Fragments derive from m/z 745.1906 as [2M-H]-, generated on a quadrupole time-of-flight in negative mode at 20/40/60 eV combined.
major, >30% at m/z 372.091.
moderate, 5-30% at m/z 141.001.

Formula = C19H19NO5S
Precursor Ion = C38H37N2O10S2-
Fragments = 372.091 C19H18NO5S-; 141.001 C6H5O2S-
Rdbe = 11
Groups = carboxylic acid; amide; sulfone; benzene ring; pyrrolidine
Name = 1-{2-[(benzenesulfonyl)methyl]benzoyl}pyrrolidine-3-carboxylic acid
Smiles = O=C(O)C1CCN(C(=O)c2ccccc2CS(=O)(=O)c2ccccc2)C1
